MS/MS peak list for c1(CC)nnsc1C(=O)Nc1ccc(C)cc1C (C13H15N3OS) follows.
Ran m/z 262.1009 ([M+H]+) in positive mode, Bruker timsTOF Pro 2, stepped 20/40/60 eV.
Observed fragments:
115.033   100 C4H7N2S+; 262.102   62 C13H16N3OS+; 100.009   6 C3H4N2S+; 120.081   5 C8H10N+; 77.038   2 C6H5+; 70.995   2
CCS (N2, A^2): 157.5
